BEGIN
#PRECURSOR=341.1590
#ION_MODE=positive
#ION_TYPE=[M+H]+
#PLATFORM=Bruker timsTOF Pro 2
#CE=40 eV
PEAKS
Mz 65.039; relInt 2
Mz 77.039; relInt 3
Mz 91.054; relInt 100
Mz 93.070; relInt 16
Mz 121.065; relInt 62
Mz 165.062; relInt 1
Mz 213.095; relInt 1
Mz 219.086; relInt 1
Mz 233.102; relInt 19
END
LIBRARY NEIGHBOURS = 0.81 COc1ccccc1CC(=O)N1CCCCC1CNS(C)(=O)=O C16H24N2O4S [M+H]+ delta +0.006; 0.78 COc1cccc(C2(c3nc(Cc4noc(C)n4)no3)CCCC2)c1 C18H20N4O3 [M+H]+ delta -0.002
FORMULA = C16H19F3N4O
FRAGMENTS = 233.102 C9H12F3N4+; 121.065 C8H9O+; 93.070 C7H9+; 91.054 C7H7+
DIAGNOSTIC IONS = 91.054 = benzyl/tropylium; 77.039 = phenyl
SMILES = COc1ccccc1CN(C)c1nc(N(C)C)cc(C(F)(F)F)n1
